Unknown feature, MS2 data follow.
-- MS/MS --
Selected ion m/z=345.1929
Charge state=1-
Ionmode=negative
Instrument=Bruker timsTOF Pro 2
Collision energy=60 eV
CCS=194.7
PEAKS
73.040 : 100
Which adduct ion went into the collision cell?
[M-H]-
What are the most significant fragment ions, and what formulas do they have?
73.040 C2H5N2O-
Neutral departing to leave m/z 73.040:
C16H20N2O2
Chemical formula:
C18H26N4O3
Does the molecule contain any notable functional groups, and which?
amide, urea, benzene ring
Identified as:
2-[({[1-(2-methylphenyl)cyclohexyl]methyl}carbamoyl)amino]propanediamide
Structure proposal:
C1CCCCC1(CNC(=O)NC(C(N)=O)C(N)=O)c1ccccc1C
